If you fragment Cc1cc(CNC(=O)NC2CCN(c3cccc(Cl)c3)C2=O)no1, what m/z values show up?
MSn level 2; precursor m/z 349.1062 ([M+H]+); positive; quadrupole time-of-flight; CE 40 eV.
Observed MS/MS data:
strong (>30%): 96.0454 [C5H6NO+] 139.0510 [C6H7N2O2+] 140.0269 [C7H7ClN+] 222.0885
medium (5-30%): 113.0720 [C5H9N2O+] 123.0562 [C6H7N2O+] 149.0720 166.0428 [C9H9ClN+] 192.0774 [C9H10N3O2+] 193.0537 [C10H10ClN2+] 194.0376 [C10H9ClNO+] 194.0565 [C8H8N3O3+] 209.0487 [C10H10ClN2O+] 211.0640 [C10H12ClN2O+]
weak (<5%): 84.0452 [C4H6NO+] 111.0564 [C5H7N2O+] 126.0431 331.0975 [C16H16ClN4O2+]
Collision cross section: 178.4
